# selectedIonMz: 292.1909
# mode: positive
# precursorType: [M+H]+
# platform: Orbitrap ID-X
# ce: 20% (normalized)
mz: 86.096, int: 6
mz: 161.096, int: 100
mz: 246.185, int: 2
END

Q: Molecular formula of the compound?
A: C17H25NO3
Q: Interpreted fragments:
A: 161.096 C11H13O+, 86.096 C5H12N+
Q: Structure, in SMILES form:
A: C(C(C)C)C(NC(=O)c1ccc(C(C)(C)C)cc1)C(=O)O
